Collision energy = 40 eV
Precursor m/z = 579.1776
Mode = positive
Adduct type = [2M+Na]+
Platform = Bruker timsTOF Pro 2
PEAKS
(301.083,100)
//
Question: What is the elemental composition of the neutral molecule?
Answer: C10H18N2O5S
Question: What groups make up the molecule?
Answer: carboxylic acid; amide; sulfonamide; pyrrolidine
Question: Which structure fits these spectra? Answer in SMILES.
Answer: CN(CC(=O)N1CCC(C)(C(=O)O)C1)S(C)(=O)=O
